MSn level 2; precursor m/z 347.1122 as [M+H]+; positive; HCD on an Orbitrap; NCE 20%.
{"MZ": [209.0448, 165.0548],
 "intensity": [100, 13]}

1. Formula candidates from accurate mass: C18H18O7 (-1.0 ppm), C9H20F2N6O2S2 (-2.3 ppm), C11H24ClN2O6P (-3.3 ppm); 47 CHNOPSFCl formulas within 5 ppm
2. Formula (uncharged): C18H18O7
3. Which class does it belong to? Benzene and substituted derivatives / Benzophenones
4. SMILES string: COC(=O)c1cc(O)cc(OC)c1C(=O)c1c(O)cc(C)cc1OC
5. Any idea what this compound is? Monomethylsulochrin
